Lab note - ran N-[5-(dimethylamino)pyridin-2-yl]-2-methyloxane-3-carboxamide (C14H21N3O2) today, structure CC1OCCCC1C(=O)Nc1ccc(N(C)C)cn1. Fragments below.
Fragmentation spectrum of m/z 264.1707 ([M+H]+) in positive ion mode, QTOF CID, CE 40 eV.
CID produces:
[[246.161,11%][C14H20N3O+] [218.130,16%][C12H16N3O+] [202.135,17%][C12H16N3+] [200.119,8%][C12H14N3+] [174.103,7%][C10H12N3+] [164.119,7%][C9H14N3+] [164.083,72%][C8H10N3O+] [139.087,7%] [138.103,100%][C7H12N3+] [137.095,7%] [136.088,22%][C7H10N3+] [123.080,9%] [121.077,59%][C7H9N2+] [106.053,9%][C6H6N2+] [99.081,9%][C6H11O+] [94.066,8%][C6H8N+]]
Collision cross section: 162.8
